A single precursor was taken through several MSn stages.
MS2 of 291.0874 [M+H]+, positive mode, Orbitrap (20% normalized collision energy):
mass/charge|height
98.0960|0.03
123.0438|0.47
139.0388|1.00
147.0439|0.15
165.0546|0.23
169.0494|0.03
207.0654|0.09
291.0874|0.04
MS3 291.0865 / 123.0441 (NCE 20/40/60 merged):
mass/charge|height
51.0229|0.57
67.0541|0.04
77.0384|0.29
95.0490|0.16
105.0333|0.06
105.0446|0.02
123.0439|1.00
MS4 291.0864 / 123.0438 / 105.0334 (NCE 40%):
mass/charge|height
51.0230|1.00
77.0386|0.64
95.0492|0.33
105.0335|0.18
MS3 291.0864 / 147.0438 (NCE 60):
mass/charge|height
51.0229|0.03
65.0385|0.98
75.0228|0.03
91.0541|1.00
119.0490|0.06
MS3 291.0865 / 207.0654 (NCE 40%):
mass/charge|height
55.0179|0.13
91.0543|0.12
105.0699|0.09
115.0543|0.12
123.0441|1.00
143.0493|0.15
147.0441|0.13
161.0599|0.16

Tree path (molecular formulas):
C15H15O6+, minus C8H8O4 gives C7H7O2+, minus H2O gives C7H5O+
C15H15O6+, minus C6H8O4 gives C9H7O2+
- Formula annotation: C15H14O6
- NP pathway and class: Shikimates and Phenylpropanoids; Flavonoids; Flavan-3-ols
- Known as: (+)-catechin
- 2D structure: OC1Cc2c(O)cc(O)cc2OC1c1ccc(O)c(O)c1
- Organisms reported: Camellia sinensis, Vitis vinifera, Malus pumila and others
